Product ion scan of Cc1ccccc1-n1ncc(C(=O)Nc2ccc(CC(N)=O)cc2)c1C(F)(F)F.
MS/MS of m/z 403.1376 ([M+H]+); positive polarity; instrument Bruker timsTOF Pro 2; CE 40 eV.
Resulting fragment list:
#M/Z  RA %
203.0618  2
233.0529  7
253.0587  100
270.1022  3
298.0970  14
299.1037  9
318.1039  5
326.0930  5
338.1098  2
343.1185  10
346.0982  6
363.1251  5
366.1047  4
